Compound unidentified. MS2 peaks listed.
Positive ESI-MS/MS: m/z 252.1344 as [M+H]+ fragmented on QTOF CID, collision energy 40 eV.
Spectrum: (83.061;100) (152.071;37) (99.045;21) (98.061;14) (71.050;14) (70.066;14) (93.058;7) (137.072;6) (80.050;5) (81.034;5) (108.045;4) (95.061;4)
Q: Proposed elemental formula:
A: C12H17N3O3
Q: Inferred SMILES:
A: Cc1cnn(CCC(=O)NC2CC(C(=O)O)C2)c1
Q: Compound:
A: (1s,3s)-3-[3-(4-methyl-1H-pyrazol-1-yl)propanamido]cyclobutane-1-carboxylic acid
